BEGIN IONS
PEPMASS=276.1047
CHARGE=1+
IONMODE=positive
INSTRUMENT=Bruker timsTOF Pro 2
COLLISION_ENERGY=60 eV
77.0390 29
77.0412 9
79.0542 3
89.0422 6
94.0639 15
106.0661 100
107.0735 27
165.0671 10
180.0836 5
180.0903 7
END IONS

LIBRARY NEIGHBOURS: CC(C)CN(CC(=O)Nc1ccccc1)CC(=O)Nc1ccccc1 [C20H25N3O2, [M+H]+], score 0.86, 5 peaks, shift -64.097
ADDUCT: [M+H]+
FORMULA: C15H17NO2S
DIAGNOSTIC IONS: 77.0390 = phenyl
SMILES: Cc1ccc(S(=O)(=O)Nc2ccccc2C)c(C)c1
